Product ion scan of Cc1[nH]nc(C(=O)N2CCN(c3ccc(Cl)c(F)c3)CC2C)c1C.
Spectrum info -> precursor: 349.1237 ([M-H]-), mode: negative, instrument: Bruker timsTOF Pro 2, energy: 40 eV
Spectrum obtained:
182.018 -> I=100
95.062 -> I=50
164.083 -> I=18
144.002 -> I=17
80.052 -> I=8
178.099 -> I=7
146.040 -> I=2
